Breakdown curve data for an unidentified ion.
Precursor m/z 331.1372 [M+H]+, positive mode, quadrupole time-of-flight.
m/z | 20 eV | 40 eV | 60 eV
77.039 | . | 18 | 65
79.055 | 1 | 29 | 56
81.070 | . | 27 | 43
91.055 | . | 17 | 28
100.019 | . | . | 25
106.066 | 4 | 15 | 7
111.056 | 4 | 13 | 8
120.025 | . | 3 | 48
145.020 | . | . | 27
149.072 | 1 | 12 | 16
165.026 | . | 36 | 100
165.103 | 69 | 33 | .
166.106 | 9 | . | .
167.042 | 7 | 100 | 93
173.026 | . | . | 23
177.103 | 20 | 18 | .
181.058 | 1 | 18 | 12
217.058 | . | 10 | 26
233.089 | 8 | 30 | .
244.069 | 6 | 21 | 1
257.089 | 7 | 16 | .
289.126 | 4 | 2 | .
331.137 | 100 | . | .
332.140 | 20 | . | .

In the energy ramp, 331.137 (C17H17F2N4O+) starts as the base peak and 165.026 (C8H3F2N2+) ends as it.
- Product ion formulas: 233.089 C13H11F2N2+; 217.058 C12H7F2N2+; 181.058 C9H7F2N2+; 177.103 C10H13N2O+; 167.042 C8H5F2N2+; 165.103 C9H13N2O+; 165.026 C8H3F2N2+; 149.072 C8H9N2O+
- Which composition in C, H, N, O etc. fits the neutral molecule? C17H16F2N4O
- Give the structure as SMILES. Cc1nnc(C2CC23CCN(c2c(F)cc(C#N)cc2F)CC3)o1
